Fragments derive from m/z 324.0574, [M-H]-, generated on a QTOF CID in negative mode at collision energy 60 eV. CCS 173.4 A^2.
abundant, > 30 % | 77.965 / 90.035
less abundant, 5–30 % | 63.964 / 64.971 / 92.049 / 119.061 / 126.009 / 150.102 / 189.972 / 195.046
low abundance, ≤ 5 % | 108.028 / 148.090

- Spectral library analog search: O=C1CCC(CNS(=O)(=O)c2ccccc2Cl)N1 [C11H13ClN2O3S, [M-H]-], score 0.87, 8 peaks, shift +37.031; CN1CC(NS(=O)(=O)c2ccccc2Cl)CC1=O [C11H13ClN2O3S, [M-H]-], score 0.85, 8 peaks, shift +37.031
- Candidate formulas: C7H15F3N3O6P (-1.2 ppm), C14H16ClN3O2S (-1.5 ppm), C9H11ClF3N7O (-5.8 ppm), C9H16FN5O3S2 (-9.8 ppm); 82 CHNOPSFCl formulas within 10 ppm
- Give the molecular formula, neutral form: C14H16ClN3O2S
- Structure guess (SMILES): Cc1cn2c(n1)CCC(NS(=O)(=O)c1ccccc1Cl)C2
